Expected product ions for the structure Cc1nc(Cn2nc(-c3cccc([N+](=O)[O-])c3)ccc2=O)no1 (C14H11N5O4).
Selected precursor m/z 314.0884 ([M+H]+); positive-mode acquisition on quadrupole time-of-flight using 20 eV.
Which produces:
Big peaks, over 30%: 286.094 [C13H12N5O3+]
Mid-size peaks, 5 to 30%: 244.084	203.046	272.080 [C12H10N5O3+]	314.089 [C14H12N5O4+]	190.063 [C9H8N3O2+]	230.058 [C11H8N3O3+]
Small peaks, up to 5%: 218.059 [C10H8N3O3+]
CCS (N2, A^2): 173.0
